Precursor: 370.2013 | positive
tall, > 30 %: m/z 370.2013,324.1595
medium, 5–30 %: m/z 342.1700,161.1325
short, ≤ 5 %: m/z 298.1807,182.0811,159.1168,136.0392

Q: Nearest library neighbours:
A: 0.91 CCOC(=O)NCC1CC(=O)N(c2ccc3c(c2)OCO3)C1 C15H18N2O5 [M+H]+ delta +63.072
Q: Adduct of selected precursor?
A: [M+H]+
Q: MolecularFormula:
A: C22H27NO4
Q: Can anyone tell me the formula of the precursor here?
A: C22H28NO4+
Q: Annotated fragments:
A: 342.1700 C20H24NO4+, 324.1595 C20H22NO3+, 161.1325 C12H17+
Q: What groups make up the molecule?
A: ester, amide, phenol, benzene ring
Q: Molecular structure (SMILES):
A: CCOC(=O)c1cc(NC(=O)C(C)c2ccc(CC(C)C)cc2)ccc1O
Q: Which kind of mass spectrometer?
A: Orbitrap ID-X
Q: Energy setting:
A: NCE 20
